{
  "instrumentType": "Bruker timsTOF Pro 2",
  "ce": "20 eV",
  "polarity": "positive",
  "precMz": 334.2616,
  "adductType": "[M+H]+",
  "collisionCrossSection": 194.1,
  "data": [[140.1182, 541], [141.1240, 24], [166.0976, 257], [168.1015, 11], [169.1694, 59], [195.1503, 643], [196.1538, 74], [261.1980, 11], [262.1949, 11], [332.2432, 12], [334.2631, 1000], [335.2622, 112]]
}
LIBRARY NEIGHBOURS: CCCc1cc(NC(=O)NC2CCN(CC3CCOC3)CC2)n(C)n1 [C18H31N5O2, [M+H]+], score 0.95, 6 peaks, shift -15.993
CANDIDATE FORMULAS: C17H36ClN3O (-1.1 ppm), C18H31N5O (+4.4 ppm), C17H35NO5 (+8.4 ppm); 7 CHNOPSFCl formulas within 10 ppm
FORMULA: C18H31N5O
FRAGMENTS: 195.1503 C11H19N2O+, 169.1694 C10H21N2+, 166.0976 C8H12N3O+, 140.1182 C7H14N3+
NAME: 1-[1-(cyclopentylmethyl)pyrrolidin-3-yl]-3-(1-methyl-3-propyl-1H-pyrazol-5-yl)urea
SMILES: CCCc1cc(NC(=O)NC2CCN(CC3CCCC3)C2)n(C)n1
